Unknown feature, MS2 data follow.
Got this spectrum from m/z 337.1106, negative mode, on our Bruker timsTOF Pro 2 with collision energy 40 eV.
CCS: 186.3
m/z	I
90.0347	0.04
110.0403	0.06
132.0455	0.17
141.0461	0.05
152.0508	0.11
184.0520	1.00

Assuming [M-H]-, subtracting the adduct gives 337.1106 + 1.0073 = 338.1179 Da for the neutral.
Accurate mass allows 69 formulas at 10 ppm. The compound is C18H15FN4O2 (-0.1 ppm, 13 rings plus double bonds).
Formulas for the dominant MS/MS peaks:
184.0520 C10H6N3O-, loss of C8H8FNO
141.0461 C9H5N2-, loss of C9H9FN2O2
132.0455 C8H6NO-, loss of C10H8FN3O
110.0403 C6H5FN-, loss of C12H9N3O2
90.0347 C6H4N-, loss of C12H10FN3O2
The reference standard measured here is 5-acetamido-2-fluoro-N-[3-(1H-imidazol-2-yl)phenyl]benzamide, C18H15FN4O2, CC(=O)Nc1ccc(F)c(C(=O)Nc2cccc(-c3ncc[nH]3)c2)c1.
